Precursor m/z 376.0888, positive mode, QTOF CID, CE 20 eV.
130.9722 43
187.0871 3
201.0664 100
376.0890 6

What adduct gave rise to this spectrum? [M+H]+. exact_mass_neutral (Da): 375.0808. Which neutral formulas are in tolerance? C18H18ClN3O2S (+1.9 ppm), C23H15ClFNO (-2.9 ppm), C17H23Cl2NO2S (-3.0 ppm); 135 CHNOPSFCl formulas within 10 ppm. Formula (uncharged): C18H18ClN3O2S. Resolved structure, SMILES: CCN(Cc1ccc(Cl)s1)C(=O)c1ccc2[nH]c(=O)n(C3CC3)c2c1.
